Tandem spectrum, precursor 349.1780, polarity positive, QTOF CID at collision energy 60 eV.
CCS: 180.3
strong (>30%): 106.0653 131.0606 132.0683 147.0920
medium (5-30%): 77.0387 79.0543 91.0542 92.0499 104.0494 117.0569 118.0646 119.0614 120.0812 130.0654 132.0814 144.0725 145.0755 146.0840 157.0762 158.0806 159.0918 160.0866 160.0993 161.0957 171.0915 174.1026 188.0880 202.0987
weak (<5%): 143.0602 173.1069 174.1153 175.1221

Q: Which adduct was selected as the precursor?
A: [M+H]+
Q: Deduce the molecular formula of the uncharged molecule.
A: C19H20N6O
Q: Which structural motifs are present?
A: amide; aniline nitrogen; benzene ring
Q: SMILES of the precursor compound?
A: CC(C(=O)N1CCN(C)c2ccccc21)n1nnc(-c2ccccc2)n1
